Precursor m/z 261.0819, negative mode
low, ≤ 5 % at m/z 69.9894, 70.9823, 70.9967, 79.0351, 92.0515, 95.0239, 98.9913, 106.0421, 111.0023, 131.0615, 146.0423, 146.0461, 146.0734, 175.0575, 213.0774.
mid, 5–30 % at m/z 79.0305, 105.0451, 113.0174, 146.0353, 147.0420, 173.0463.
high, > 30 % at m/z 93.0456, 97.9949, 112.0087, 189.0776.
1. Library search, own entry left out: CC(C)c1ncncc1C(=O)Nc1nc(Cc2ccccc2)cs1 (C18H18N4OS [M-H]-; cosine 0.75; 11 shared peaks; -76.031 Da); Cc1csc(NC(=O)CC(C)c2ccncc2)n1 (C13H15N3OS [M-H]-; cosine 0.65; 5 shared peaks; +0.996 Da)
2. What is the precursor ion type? [M-H]-
3. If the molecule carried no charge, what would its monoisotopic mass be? 262.0888
4. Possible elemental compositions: C7H17F2N2O4P (-0.9 ppm), C12H14N4OS (+1.3 ppm), C7H14F4N4S (+6.3 ppm), C8H14N4O6 (-8.2 ppm), C12H11FN4O2 (+9.8 ppm); 24 CHNOPSFCl formulas within 10 ppm
5. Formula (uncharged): C12H14N4OS
6. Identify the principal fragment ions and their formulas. 147.0420 C7H5N3O-, 146.0461 C8H6N2O-, 146.0353 C7H4N3O-, 113.0174 C4H5N2S-, 112.0087 C4H4N2S-, 105.0451 C6H5N2-, 97.9949 C3H2N2S-, 79.0305 C4H3N2-
7. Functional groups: amide, thiazole, pyrimidine
8. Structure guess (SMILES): Cc1csc(NC(=O)c2cncnc2C(C)C)n1
9. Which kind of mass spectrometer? Bruker timsTOF Pro 2
10. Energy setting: 60 eV
11. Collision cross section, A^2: 161.7
